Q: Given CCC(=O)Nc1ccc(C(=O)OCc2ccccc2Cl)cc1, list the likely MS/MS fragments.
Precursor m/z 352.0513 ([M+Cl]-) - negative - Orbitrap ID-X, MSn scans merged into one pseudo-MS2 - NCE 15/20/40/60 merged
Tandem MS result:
strong (>30%): 147.0687 [C9H9NO-] 316.0738 [C17H15ClNO3-]
medium (5-30%): 92.0506 [C6H6N-] 162.0195 [C8H4NO3-] 118.0299 [C7H4NO-]
